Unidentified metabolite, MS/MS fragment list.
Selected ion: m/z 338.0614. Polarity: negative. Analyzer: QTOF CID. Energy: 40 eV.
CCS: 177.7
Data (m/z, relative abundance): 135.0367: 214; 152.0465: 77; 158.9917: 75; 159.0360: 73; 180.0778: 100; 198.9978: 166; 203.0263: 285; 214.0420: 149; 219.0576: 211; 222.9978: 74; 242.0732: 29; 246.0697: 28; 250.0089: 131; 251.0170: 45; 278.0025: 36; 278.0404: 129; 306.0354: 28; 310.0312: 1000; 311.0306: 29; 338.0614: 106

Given [M-H]-, one obtains M = 338.0614 + 1.0073 = 339.0687 Da.
Formula: C14H14FN3O4S, -0.7 ppm, RDBE 9 (one of 94 candidates at 10 ppm).
Formulas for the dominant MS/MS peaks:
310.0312 C12H9FN3O4S-, loss of ethylene (C2H4)
278.0404 C12H9FN3O2S-, loss of C2H4O2
250.0089 C10H5FN3O2S-, loss of C4H8O2
180.0778 C8H10N3O2-, loss of C6H3FO2S
152.0465 C6H6N3O2-, loss of C8H7FO2S
Assigned: methyl 2-(3-fluorobenzenesulfonamido)-5H,6H,7H-pyrrolo[1,2-a]imidazole-3-carboxylate / C14H14FN3O4S / COC(=O)c1c(NS(=O)(=O)c2cccc(F)c2)nc2n1CCC2
